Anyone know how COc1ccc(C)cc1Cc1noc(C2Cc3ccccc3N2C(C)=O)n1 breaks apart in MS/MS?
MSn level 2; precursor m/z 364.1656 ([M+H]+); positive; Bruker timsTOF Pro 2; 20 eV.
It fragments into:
105.070 98; 107.086 22; 118.066 455; 135.081 1000; 160.076 273; 177.103 282; 188.071 80; 205.098 48; 219.113 23; 321.148 31; 322.155 56; 364.166 215.
CCS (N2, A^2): 184.7
